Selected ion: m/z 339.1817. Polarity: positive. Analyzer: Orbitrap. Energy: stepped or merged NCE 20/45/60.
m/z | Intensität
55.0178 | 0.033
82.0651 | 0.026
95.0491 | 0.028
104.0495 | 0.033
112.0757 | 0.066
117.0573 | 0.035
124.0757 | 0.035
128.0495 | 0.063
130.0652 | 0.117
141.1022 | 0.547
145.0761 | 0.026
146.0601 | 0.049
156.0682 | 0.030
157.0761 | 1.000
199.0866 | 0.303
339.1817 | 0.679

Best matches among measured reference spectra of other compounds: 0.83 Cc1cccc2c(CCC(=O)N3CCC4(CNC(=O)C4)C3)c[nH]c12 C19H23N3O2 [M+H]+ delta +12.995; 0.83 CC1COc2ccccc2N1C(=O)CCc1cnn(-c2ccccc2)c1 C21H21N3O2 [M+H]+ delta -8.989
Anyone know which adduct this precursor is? [M+H]+
Formula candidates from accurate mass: C19H22N4O2 (+0.4 ppm), C11H26N6O4S (+2.4 ppm), C16H23FN4O3 (-2.9 ppm), C17H27N2O3P (-4.5 ppm), C9H23FN10OS (-5.0 ppm); 21 CHNOPSFCl formulas within 5 ppm
Neutral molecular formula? C19H22N4O2
Which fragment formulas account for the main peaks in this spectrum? 199.0866 C12H11N2O+; 157.0761 C10H9N2+; 141.1022 C7H13N2O+; 128.0495 C9H6N+; 112.0757 C6H10NO+
What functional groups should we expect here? amide, lactam, benzene ring, pyrrolidine, pyrazole
Canonical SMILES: O=C1CC2(CCN(C(=O)CCc3cnn(-c4ccccc4)c3)C2)CN1
